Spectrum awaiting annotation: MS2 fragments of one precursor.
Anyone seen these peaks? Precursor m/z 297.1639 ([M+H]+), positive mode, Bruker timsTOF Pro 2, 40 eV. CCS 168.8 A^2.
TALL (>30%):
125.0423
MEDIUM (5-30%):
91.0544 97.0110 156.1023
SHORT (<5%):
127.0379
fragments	156.1023 C8H14NO2+; 125.0423 C7H9S+; 97.0110 C5H5S+
formula	C15H24N2O2S
smiles	Cc1ccc(C(C)NCC2CCC(C(=O)N(C)C)O2)s1
name	N,N-dimethyl-5-({[1-(5-methylthiophen-2-yl)ethyl]amino}methyl)oxolane-2-carboxamide
